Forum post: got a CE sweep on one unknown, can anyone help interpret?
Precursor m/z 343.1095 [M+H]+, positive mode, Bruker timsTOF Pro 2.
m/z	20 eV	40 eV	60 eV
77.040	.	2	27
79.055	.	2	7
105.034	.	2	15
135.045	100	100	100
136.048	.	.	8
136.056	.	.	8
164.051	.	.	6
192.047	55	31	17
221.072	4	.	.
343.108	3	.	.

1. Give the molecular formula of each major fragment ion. 192.047 C10H7FNO2+; 105.034 C7H5O+
2. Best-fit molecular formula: C18H15FN2O4
3. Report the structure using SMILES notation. O=C1CCc2cc(C(=O)NCc3ccc4c(c3)OCO4)c(F)cc2N1
